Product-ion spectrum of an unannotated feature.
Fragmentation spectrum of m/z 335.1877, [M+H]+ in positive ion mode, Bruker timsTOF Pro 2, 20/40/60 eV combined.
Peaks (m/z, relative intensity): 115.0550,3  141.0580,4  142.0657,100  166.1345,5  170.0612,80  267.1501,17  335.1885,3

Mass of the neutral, [M+H]+ basis: 335.1877 - 1.0073 = 334.1804 Da
The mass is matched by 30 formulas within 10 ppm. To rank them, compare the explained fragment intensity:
C20H22N4O +3.2 ppm, 100%
C17H23FN4O2 -0.2 ppm, 92%
C17H26N4OS -6.9 ppm, 92%
Best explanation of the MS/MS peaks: C20H22N4O (+3.2 ppm, RDBE 12).
How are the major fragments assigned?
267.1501 C17H19N2O+, loss of C3H4N2
170.0612 C11H8NO+, loss of C9H15N3
166.1345 C9H16N3+, loss of C11H7NO
142.0657 C10H8N+, loss of C10H15N3O
141.0580 C10H7N+, loss of C10H16N3O
For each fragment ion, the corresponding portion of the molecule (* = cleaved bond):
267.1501 *CC1CCCCN1C(=O)Cc1cccc2cccnc12
170.0612 *C(=O)Cc1cccc2cccnc12
166.1345 *N1CCCCC1Cn1cccn1
142.0657 *Cc1cccc2cccnc12
What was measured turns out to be O=C(Cc1cccc2cccnc12)N1CCCCC1Cn1cccn1, i.e. C20H22N4O.
